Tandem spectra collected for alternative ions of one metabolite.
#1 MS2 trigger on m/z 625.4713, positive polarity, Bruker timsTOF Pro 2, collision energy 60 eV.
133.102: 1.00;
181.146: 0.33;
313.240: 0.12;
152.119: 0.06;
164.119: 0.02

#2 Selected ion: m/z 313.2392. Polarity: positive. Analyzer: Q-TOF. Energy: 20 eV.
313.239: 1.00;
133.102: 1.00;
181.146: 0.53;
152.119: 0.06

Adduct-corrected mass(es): 312.2320 from 625.4713 as [2M+H]+, 312.2319 from 313.2392 as [M+H]+.
1. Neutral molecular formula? C19H28N4
2. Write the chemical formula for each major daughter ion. from the [M+H]+ precursor, 181.146 C9H17N4+, 152.119 C8H14N3+, 133.102 C10H13+
3. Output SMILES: c1(C)cc(C)cc(C)c1CNCCc1nnc2n1CCCCC2
